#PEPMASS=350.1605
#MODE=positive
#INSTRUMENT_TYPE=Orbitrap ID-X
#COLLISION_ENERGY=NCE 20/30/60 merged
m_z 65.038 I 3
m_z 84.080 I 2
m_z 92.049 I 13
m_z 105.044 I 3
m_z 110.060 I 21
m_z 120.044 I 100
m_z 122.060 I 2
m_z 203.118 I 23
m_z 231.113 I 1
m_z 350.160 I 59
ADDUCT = [M+H]+
FORMULA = C19H19N5O2
SMILES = Cc1ccc(C(=O)N2CCCCC2c2nc(-c3cccnc3)no2)cn1
